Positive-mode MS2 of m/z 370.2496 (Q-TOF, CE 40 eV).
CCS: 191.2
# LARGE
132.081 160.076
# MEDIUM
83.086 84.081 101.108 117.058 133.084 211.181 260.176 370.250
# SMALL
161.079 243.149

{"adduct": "[M+H]+", "formula": "C22H31N3O2", "smiles": "O=C(NC1CCN(C(=O)C2CCCc3cccnc32)CC1)C1CCCCC1"}
